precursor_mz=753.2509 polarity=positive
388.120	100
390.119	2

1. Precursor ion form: [2M+Na]+
2. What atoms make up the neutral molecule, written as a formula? C19H19N5OS
3. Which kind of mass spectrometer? Bruker timsTOF Pro 2
4. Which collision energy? 40 eV
5. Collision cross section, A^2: 273.6
